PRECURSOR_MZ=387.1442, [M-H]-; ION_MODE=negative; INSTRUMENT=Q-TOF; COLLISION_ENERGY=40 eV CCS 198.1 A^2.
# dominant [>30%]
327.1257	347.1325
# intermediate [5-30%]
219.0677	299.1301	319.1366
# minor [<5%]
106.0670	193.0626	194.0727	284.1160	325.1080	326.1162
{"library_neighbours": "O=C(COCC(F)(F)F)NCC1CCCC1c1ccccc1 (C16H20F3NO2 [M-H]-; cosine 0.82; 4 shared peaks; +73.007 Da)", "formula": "C20H19F3N4O", "smiles": "O=C(Nc1ccc(-c2cn3cccnc3n2)cc1)C1CCCCC1C(F)(F)F", "name": "rac-(1R,2R)-N-(4-{imidazo[1,2-a]pyrimidin-2-yl}phenyl)-2-(trifluoromethyl)cyclohexane-1-carboxamide"}
